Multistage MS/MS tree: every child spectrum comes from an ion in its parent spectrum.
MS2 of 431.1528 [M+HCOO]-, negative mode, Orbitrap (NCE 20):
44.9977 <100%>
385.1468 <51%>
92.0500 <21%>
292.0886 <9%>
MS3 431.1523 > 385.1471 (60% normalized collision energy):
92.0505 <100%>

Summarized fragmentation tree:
C24H20FN4O3- -(CH2O2)-> C23H18FN4O-
{"formula": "C23H19FN4O", "smiles": "O=C(Cc1cccnc1)NCc1cn(-c2ccccc2)nc1-c1ccc(F)cc1"}
